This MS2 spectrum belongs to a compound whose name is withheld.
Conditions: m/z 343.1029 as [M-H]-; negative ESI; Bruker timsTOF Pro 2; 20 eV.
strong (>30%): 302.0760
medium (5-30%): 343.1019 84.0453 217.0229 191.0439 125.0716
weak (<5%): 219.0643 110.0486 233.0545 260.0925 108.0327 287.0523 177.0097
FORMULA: C14H15F3N4O3
SMILES: Cc1noc(C)c1N(C)C(=O)Nc1ccc(OCC(F)(F)F)nc1
